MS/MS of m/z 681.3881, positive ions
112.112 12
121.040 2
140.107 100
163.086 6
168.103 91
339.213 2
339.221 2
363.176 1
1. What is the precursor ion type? [2M+H]+
2. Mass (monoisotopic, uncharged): 340.1899
3. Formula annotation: C19H24N4O2
4. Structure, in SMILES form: Cc1n[nH]c(-c2ccccc2)c1NC(=O)CN1CCCCCCC1=O
5. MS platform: Bruker timsTOF Pro 2
6. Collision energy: 60 eV
7. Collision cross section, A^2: 257.7
